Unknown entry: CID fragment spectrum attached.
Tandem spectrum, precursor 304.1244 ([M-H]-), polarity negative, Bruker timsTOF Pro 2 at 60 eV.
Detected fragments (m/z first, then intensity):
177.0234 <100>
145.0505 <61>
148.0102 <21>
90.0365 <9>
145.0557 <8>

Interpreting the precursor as [M-H]- gives M = 304.1244 + 1.0073, i.e. 305.1317 Da.
For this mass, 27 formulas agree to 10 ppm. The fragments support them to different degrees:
C14H19N5OS +2.1 ppm, 100%
C12H21FN3O3P +4.0 ppm, 100%
C11H17F2N5O3 +5.7 ppm, 69%
C13H23NO5S +6.5 ppm, 90%
C14H16FN5O2 +9.4 ppm, 90%
Fragment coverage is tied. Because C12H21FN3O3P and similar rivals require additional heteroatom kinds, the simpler C14H19N5OS is chosen (+2.1 ppm; RDBE 8).
Fragments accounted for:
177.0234 C7H5N4S-, loss of C7H13NO
145.0505 C7H5N4-, loss of C7H13NOS
Confirmed: CCN(CC)C(=O)C(C)Sc1n[nH]c(-c2ccccn2)n1 (C14H19N5OS).
